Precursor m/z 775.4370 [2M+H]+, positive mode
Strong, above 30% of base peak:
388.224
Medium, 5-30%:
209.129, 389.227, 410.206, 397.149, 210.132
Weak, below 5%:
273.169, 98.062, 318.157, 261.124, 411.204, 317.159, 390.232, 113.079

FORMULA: C21H29N3O4
FRAGMENTS: 388.224 C21H30N3O4+, 209.129 C11H17N2O2+
RDBE: 9
GROUPS: carboxylic acid, amide, urea, benzene ring, piperidine, pyrrolidine
SMILES: CC(Cc1ccc(NC(=O)C2CCCN(C(=O)N3CCCC3)C2)cc1)C(=O)O
INSTRUMENT: Bruker timsTOF Pro 2
COLLISION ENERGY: 20/40/60 eV combined
CCS: 274.5
